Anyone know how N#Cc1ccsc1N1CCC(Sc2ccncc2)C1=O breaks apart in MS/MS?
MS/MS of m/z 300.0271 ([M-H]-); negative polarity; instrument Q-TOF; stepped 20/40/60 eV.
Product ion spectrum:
300.0273 | 0.14 "C14H10N3OS2-"
164.0179 | 0.39 "C8H6NOS-"
136.0222 | 0.28 "C7H6NS-"
118.0300 | 0.06
110.0072 | 1.00 "C5H4NS-"
107.9909 | 0.03 "C5H2NS-"
104.0505 | 0.26
